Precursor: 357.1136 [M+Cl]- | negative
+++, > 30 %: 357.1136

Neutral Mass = 322.1448
Candidate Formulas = C7H21ClF2N8O2 (-0.6 ppm), C12H24Cl2N6 (+0.8 ppm), C17H23ClN2O2 (-1.9 ppm), C12H20F2N4O4 (-3.3 ppm), C10H23ClN8S (-4.0 ppm); 20 CHNOPSFCl formulas within 5 ppm
Formula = C17H23ClN2O2
Precursor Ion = C17H23Cl2N2O2-
Instrument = Orbitrap ID-X
Collision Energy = 15% (normalized)
